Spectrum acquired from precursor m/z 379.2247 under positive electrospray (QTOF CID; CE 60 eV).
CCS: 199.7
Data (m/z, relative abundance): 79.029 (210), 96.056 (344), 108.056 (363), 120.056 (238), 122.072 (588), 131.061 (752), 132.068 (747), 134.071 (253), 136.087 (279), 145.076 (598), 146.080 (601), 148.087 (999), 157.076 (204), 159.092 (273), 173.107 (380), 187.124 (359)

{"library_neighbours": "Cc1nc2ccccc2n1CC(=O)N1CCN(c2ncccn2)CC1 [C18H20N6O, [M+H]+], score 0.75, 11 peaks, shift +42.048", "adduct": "[M+H]+", "neutral_mass": "378.2168", "candidate_formulas": "C21H26N6O (+1.6 ppm), C17H31FN2O6 (+2.1 ppm), C10H28F2N8O5 (+6.2 ppm), C23H35ClS (+6.9 ppm), C13H27FN8O4 (+9.2 ppm); 46 CHNOPSFCl formulas within 10 ppm", "formula": "C21H26N6O", "precursor_ion": "C21H27N6O+", "fragments": "148.087 C8H10N3+, 132.068 C8H8N2+, 131.061 C8H7N2+", "smiles": "CCCCc1nc2ccccc2n1CC(=O)N1CCN(c2ncccn2)CC1"}
